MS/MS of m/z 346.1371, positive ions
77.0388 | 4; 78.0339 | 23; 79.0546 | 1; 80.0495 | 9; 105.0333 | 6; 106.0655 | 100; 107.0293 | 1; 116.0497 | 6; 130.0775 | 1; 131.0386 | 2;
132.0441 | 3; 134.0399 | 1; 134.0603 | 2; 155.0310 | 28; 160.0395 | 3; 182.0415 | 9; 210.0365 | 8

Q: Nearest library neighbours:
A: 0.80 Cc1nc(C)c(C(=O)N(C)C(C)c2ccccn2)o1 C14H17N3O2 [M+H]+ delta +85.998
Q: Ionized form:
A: [M+H]+
Q: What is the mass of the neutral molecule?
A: 345.1289
Q: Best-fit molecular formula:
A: C18H17F2N3O2
Q: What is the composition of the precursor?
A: C18H18F2N3O2+
Q: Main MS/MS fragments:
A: 210.0365 C10H6F2NO2+; 182.0415 C9H6F2NO+; 160.0395 C9H6NO2+; 116.0497 C8H6N+; 106.0655 C7H8N+; 80.0495 C5H6N+; 78.0339 C5H4N+; 77.0388 C6H5+
Q: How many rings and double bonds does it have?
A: 11
Q: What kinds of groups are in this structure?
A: amide, benzene ring, pyridine, indole
Q: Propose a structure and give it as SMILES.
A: CC(c1ccccn1)N(C)C(=O)c1cc2c(OC(F)F)cccc2[nH]1
Q: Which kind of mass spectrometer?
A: Bruker timsTOF Pro 2
Q: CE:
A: 60 eV
Q: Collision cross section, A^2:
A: 184.8
